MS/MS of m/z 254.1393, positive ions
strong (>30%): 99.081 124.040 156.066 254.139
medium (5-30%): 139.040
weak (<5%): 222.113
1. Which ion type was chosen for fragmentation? [M+H]+
2. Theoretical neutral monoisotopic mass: 253.1314
3. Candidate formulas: C10H20FNO5 (-2.1 ppm), C13H19NO4 (+2.4 ppm), C11H24FNS2 (-5.5 ppm), C14H20FNS (+7.8 ppm); 9 CHNOPSFCl formulas within 10 ppm
4. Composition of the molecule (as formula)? C13H19NO4
5. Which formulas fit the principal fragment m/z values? 156.066 C7H10NO3+; 124.040 C6H6NO2+; 99.081 C6H11O+
6. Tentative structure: COCc1ccc(C(=O)NC2(C)CCCOC2)o1
7. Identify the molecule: 5-(methoxymethyl)-N-(3-methyloxan-3-yl)furan-2-carboxamide
8. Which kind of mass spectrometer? Bruker timsTOF Pro 2
9. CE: 20 eV
10. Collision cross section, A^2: 157.6
